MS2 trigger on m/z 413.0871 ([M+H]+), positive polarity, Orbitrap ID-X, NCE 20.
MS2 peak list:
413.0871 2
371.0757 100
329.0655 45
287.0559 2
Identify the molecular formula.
C21H16O9
Please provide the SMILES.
CC(=O)Oc1ccc(-c2oc3cc(OC(C)=O)cc(O)c3c(=O)c2OC(C)=O)cc1
Annotated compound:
3,7,4'-Tri-O-Acetyl Kaempferol
